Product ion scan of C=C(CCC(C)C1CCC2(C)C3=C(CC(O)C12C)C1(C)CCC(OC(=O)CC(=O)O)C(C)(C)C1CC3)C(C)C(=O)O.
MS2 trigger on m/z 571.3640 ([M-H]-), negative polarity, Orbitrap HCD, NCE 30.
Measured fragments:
59.0135 , 20 [C2H3O2-]
441.3721 , 100 [C30H49O2-]
483.3831 , 41 [C32H51O3-]
527.3744 , 14 [C33H51O5-]
